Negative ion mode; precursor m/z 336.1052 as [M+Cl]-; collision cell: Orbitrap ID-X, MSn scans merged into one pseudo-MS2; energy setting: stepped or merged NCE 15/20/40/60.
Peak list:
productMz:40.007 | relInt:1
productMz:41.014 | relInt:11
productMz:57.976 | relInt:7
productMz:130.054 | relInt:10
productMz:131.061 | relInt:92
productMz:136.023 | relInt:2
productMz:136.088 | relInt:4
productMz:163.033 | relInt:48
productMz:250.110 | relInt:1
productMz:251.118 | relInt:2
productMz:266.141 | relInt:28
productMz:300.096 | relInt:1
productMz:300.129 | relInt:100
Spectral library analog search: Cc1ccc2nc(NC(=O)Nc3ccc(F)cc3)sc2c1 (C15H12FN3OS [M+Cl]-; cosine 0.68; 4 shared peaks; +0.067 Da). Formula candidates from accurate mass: C15H19N5S (-1.1 ppm), C9H18F3N5O3 (-1.2 ppm), C11H22ClF2N3O2 (-3.5 ppm), C12H20FN5OS (-4.9 ppm); 14 CHNOPSFCl formulas within 5 ppm. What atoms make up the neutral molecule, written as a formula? C15H19N5S. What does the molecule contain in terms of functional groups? aniline nitrogen; benzene ring. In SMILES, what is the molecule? Cc1ccc(NC(=S)NN(C)c2nc(C)cnc2C)cc1.
